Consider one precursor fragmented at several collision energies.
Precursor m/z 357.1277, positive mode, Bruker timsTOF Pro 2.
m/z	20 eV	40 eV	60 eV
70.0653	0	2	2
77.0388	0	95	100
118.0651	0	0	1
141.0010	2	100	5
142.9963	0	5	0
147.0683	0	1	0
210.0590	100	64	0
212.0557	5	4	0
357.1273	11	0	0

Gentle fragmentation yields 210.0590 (C10H12NO2S+) as the main ion, while stronger fragmentation makes 77.0388 (C6H5+) the main ion.
How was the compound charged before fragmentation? [M+H]+. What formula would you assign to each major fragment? 210.0590 C10H12NO2S+; 141.0010 C6H5O2S+; 77.0388 C6H5+. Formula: C19H20N2O3S. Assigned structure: O=C(C1CCCN1S(=O)(=O)c1ccccc1)N1CCc2ccccc21. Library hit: 1-[1-(benzenesulfonyl)pyrrolidine-2-carbonyl]-2,3-dihydro-1H-indole.
